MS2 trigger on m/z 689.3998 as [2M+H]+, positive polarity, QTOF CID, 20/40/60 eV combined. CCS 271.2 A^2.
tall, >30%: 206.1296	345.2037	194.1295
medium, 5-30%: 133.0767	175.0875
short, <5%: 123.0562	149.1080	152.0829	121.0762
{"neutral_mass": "344.1961", "formula": "C17H24N6O2", "smiles": "Cc1[nH]nc(C(=O)NCC2CCC(=O)N(C)C2c2cnn(C)c2)c1C"}
